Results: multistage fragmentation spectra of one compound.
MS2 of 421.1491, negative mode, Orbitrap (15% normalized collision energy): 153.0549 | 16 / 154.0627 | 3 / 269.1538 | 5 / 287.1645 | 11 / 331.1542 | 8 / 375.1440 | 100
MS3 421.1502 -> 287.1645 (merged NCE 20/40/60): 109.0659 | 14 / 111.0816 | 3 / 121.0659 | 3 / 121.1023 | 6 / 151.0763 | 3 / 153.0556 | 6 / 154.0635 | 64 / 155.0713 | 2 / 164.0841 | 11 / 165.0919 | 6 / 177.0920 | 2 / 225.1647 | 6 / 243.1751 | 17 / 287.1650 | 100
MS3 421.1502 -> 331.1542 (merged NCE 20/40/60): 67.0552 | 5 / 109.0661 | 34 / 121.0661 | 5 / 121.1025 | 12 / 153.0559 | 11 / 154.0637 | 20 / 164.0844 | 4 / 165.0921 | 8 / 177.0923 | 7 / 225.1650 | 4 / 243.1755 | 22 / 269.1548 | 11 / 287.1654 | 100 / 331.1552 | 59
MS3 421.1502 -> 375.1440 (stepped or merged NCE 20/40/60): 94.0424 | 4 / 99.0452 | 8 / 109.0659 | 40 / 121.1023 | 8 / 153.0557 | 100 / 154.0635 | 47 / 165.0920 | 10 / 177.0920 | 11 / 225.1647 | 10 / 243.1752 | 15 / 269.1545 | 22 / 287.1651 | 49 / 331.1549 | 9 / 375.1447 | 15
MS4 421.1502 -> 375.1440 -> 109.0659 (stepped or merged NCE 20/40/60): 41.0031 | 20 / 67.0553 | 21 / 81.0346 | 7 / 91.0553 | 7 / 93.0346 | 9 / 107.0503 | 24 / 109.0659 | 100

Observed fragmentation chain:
C21H25O9- -(C3H2O6)-> C18H23O3-
C21H25O9- -(C2H2O4)-> C19H23O5-
C21H25O9- -(CH2O2)-> C20H23O7- -(C13H14O6)-> C7H9O-
Q: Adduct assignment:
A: [M+HCOO]-
Q: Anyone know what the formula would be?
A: C20H24O7
Q: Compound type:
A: Lipids and lipid-like molecules / Prenol lipids
Q: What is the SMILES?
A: C(=O)(O)C1=CCC23CCC(C(C)(C=CC=C(C)C(=O)O)OC2=O)C3(O)CC1
Q: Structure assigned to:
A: Demethoxydeacetoxypseudolaric acid b
